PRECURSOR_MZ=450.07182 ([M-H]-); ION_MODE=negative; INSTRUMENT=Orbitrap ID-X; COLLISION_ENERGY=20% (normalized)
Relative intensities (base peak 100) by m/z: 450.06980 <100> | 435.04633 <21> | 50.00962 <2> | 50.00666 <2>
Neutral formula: C20H22ClN3O3S2. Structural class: Organoheterocyclic compounds > Diazinanes > Piperazines. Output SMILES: N(c1ccc(OC)c(N2CCNCC2)c1)S(=O)(=O)c1sc2ccc(Cl)cc2c1C.
